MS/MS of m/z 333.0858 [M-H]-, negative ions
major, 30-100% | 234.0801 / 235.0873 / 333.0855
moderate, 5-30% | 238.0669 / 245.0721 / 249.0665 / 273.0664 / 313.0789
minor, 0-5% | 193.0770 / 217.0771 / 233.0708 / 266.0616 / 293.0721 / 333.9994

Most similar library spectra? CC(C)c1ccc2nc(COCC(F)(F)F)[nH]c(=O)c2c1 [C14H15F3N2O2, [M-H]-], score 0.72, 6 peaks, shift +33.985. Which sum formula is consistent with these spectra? C17H13F3N2O2. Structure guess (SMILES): O=c1[nH]c(COCC(F)(F)F)nc2ccc(-c3ccccc3)cc12. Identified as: 6-phenyl-2-[(2,2,2-trifluoroethoxy)methyl]-3,4-dihydroquinazolin-4-one. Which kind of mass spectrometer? Bruker timsTOF Pro 2. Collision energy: 20/40/60 eV combined. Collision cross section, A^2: 188.5.
